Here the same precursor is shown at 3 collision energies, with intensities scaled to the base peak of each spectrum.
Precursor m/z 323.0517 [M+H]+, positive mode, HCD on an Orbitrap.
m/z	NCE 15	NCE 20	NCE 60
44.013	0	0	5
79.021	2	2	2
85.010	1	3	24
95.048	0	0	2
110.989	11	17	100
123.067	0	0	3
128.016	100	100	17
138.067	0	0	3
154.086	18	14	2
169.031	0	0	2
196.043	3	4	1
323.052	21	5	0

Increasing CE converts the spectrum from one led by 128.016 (C5H6NOS+) to one led by 110.989 (C5H3OS+).
fragments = 154.086 C8H12NO2+; 128.016 C5H6NOS+; 110.989 C5H3OS+; 85.010 C4H5S+
formula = C14H14N2O3S2
smiles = COc1ccc(NC(=S)NC(=O)c2cccs2)cc1OC
